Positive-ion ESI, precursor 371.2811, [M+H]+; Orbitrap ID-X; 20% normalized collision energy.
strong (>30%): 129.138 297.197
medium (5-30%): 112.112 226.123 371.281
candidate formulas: C14H36ClFN8 (+0.7 ppm), C22H34N4O (+1.5 ppm), C12H32F2N10O (+2.6 ppm); 9 CHNOPSFCl formulas within 5 ppm
formula: C22H34N4O
fragments: 297.197 C19H25N2O+, 226.123 C15H16NO+, 129.138 C7H17N2+, 112.112 C7H14N+
class: Benzenoids > Naphthalenes
smiles: NCCCNCCCCNCCCNC(=O)Cc1cccc2ccccc12
name: Naspm
